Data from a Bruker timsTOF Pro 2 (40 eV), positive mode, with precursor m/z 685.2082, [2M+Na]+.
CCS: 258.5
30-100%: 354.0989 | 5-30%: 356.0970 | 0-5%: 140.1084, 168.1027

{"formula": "C14H21NO6S", "fragments": "354.0989 C14H21NNaO6S+", "rdbe": "5", "smiles": "COCC(CCO)NS(=O)(=O)c1cccc(C(=O)OC)c1C"}
